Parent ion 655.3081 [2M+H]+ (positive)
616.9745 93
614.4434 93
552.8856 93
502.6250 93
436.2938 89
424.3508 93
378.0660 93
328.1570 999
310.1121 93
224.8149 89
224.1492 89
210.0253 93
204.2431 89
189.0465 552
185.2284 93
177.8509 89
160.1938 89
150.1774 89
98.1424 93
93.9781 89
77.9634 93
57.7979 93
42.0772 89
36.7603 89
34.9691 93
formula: C17H18FN5O
fragments: 328.1570 C17H19FN5O+
smiles: CCn1cc(CN(C)C(=O)c2c[nH]nc2-c2ccccc2F)cn1
name: N-[(1-ethyl-1H-pyrazol-4-yl)methyl]-3-(2-fluorophenyl)-N-methyl-1H-pyrazole-4-carboxamide
instrument: Bruker timsTOF Pro 2
collision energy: 20/40/60 eV combined
ccs: 236.2
